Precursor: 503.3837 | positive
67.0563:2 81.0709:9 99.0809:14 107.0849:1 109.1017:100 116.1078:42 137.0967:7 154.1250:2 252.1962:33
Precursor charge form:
[2M+H]+
What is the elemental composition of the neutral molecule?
C15H25NO2
Elemental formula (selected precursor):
C30H51N2O4+
Degree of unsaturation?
4
Which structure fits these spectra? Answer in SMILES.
O=C(NC1CCCOCC1)C1CC2CCC1CC2
Instrument:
Bruker timsTOF Pro 2
Which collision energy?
60 eV
Collision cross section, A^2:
232.4
